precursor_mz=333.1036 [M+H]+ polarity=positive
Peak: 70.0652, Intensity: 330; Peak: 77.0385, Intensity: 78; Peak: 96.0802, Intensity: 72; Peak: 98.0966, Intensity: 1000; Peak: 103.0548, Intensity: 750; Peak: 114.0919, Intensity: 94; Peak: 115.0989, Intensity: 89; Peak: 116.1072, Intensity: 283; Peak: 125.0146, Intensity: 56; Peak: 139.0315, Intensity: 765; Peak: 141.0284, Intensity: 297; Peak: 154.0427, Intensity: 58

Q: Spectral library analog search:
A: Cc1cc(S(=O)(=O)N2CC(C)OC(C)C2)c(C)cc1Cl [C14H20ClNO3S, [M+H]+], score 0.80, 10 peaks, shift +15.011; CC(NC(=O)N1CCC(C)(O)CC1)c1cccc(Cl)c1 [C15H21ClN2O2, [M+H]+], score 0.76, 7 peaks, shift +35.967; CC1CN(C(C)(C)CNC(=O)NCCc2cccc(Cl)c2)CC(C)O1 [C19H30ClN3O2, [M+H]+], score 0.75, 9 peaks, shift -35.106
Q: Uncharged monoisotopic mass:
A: 332.0961
Q: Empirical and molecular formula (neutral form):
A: C14H21ClN2O3S
Q: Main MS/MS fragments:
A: 139.0315 C8H8Cl+, 103.0548 C8H7+, 98.0966 C6H12N+
Q: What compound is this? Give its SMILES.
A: CC1CN(S(=O)(=O)NCCc2cccc(Cl)c2)CC(C)O1
Q: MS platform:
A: Bruker timsTOF Pro 2
Q: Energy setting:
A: 40 eV
Q: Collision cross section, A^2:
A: 164.5
